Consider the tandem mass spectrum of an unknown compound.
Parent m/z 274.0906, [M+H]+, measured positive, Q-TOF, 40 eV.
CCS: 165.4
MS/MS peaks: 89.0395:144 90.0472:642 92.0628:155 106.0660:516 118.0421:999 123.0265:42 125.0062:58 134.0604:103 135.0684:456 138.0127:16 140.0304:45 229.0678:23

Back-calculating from [M+H]+, 274.0906 - 1.0073 yields a neutral mass of 273.0833 Da.
Formula: C15H15NO2S, +3.6 ppm, RDBE 9 (one of 28 candidates at 10 ppm).
Main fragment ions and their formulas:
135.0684 C8H9NO+, loss of C7H7OS
134.0604 C8H8NO+, loss of C7H8OS
118.0421 C8H6O+, loss of C7H10NOS
106.0660 C7H8N+, loss of C8H8O2S
92.0628 C7H8+, loss of C8H8NO2S
90.0472 C7H6+, loss of C8H10NO2S
89.0395 C7H5+, loss of C8H11NO2S
On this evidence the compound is 4-{[(4-methoxyphenyl)sulfanyl]methyl}benzamide (C15H15NO2S), SMILES COc1ccc(SCc2ccc(C(N)=O)cc2)cc1.
